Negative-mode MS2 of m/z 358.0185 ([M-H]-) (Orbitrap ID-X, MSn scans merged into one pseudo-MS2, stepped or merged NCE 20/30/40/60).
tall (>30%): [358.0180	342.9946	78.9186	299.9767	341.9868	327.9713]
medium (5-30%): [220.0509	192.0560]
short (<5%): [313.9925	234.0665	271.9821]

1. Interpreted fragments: 342.9946 C15H10BrN3O2-, 299.9767 C13H7BrN3O-, 78.9186 Br-
2. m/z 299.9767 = C13H7BrN3O-
3. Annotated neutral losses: CH3 (a methyl radical) to 342.9946
4. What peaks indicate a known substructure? 78.9186 = bromide
5. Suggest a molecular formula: C16H14BrN3O2
6. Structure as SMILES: COc1cc2ncnc(Nc3cccc(Br)c3)c2cc1OC
